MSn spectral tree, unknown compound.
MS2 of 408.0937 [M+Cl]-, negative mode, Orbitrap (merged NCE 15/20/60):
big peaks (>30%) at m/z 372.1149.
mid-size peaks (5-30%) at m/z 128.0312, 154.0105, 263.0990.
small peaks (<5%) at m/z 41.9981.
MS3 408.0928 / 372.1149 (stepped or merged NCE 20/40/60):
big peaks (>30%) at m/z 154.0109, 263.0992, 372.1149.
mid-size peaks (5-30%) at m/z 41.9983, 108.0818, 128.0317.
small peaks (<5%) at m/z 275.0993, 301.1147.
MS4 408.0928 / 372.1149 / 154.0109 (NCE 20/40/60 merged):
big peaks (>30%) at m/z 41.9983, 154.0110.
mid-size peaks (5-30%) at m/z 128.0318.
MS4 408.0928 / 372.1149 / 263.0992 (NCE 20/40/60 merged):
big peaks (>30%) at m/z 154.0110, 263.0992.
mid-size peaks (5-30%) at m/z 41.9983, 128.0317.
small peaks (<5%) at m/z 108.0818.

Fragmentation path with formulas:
C19H17ClF2N3O3-, minus ClH gives C19H16F2N3O3-, minus C12H14N2O2 gives C7H2F2NO-
formula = C19H17F2N3O3
smiles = C#CCNC(=O)C(=O)c1c(C)c(C(=O)Nc2ccc(F)c(F)c2)n(C)c1C
name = GLP-26
